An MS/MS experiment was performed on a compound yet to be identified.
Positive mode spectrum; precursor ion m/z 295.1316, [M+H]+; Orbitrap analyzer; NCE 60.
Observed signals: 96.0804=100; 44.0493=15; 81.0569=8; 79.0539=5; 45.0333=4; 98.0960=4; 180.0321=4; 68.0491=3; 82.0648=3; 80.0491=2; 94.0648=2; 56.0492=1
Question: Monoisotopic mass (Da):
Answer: 294.1247
Question: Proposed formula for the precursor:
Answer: C14H20ClN4O+
Question: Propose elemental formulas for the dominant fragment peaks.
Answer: 180.0321 C8H7ClN3+; 98.0960 C6H12N+; 96.0804 C6H10N+; 81.0569 C5H7N+; 79.0539 C6H7+; 45.0333 C2H5O+; 44.0493 C2H6N+
Question: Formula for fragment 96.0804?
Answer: C6H10N+
Question: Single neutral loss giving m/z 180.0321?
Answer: C6H13NO
Question: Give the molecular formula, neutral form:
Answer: C14H19ClN4O
Question: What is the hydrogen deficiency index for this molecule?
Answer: 7
Question: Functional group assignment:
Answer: methoxy, secondary amine, aniline nitrogen, nitrile, pyridine, pyrrolidine, aryl chloride
Question: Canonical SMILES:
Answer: C1(CNc2nc(C)c(C#N)cc2Cl)(COC)CCCN1
